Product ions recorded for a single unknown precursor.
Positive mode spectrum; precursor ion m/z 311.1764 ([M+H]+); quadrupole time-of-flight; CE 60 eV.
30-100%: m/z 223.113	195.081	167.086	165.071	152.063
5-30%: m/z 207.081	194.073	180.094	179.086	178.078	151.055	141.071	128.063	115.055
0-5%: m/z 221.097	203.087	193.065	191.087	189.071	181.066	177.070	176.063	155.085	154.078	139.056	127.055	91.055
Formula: C19H22N2O2
Smiles: CNCC(=O)NCc1ccc(-c2ccc3c(c2)CCCO3)cc1
